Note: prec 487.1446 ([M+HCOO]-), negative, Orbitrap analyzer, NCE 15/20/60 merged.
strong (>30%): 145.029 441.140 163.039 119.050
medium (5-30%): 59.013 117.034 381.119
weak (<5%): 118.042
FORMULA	C20H26O11
DIAGNOSTIC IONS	163.039 = coumarate, 59.013 = acetate or sugar cross-ring ion
NP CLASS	Shikimates and Phenylpropanoids; Phenylpropanoids (C6-C3)
GROUPS	ester, phenol, alcohol, glycoside, benzene ring
SMILES	CC(=O)OCC(COC1OC(CO)C(O)C(O)C1O)OC(=O)C=Cc1ccc(O)cc1
NAME	Regaloside I
REPORTED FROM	Lilium auratum
